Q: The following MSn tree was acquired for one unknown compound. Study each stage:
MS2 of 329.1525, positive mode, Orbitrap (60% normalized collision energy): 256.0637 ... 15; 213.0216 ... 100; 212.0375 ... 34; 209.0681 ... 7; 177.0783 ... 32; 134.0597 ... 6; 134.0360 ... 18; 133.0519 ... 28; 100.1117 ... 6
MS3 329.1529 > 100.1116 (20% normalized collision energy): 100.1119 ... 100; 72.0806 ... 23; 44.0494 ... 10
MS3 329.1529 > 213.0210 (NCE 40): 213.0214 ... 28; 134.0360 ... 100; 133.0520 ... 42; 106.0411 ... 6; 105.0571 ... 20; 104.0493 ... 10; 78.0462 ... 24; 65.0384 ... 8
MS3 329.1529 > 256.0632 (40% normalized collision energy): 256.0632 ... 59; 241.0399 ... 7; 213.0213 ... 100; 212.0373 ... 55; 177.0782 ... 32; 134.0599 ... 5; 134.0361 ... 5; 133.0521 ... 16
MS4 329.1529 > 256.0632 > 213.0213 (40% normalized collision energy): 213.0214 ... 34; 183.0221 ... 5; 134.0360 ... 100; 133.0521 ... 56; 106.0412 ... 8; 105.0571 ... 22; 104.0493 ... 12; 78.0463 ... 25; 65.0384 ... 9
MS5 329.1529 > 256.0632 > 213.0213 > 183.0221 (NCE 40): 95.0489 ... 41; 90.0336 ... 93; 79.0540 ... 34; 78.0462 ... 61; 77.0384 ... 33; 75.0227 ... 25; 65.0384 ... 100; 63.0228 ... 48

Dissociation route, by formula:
C15H25N2O4S+ -(C9H11NO4S)-> C6H14N+
C15H25N2O4S+ -(C6H16N2)-> C9H9O4S+
C15H25N2O4S+ -(C4H11N)-> C11H14NO4S+ -(C2H5N)-> C9H9O4S+
Adduct	[M+H]+
Formula	C15H24N2O4S
Class	Benzenesulfonyl compounds
Smiles	CCN(CC)CCNC(=O)c1cc(S(C)(=O)=O)ccc1OC
Name	tiapride
